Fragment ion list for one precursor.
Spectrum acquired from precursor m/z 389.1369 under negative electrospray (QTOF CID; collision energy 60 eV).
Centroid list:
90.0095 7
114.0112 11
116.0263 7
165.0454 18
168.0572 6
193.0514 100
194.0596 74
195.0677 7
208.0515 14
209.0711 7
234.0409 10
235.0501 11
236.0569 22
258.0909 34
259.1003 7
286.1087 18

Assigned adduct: [M-H]-. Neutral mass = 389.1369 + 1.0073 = 390.1442 Da.
With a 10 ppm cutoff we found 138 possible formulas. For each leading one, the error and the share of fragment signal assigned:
C20H18N6O3 +0.4 ppm, 100%
C15H19ClN10O +2.5 ppm, 97%
C17H19FN6O4 -2.6 ppm, 97%
Assigned: C20H18N6O3; ppm error +0.4; rings + double bonds 15.
Fragments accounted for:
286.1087 C17H12N5-, loss of C3H5NO3
236.0569 C12H6N5O-, loss of C8H11NO2
234.0409 C12H4N5O-, loss of C8H13NO2
208.0515 C12H6N3O-, loss of C8H11N3O2
193.0514 C11H5N4-, loss of C9H12N2O3
Product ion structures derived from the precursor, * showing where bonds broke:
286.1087 *c1cc(-c2cccnc2)nc2c1cnn2Cc1cccnc1
236.0569 *NC(=O)c1cc(-c2cccnc2)nc2c1cnn2*
234.0409 *NC(=O)c1cc(-c2cccnc2)nc2c1cnn2*
193.0514 *c1cc(-c2cccnc2)nc2c1cnn2*
Hence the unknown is O=C(NOCCO)c1cc(-c2cccnc2)nc2c1cnn2Cc1cccnc1, corresponding to C20H18N6O3.
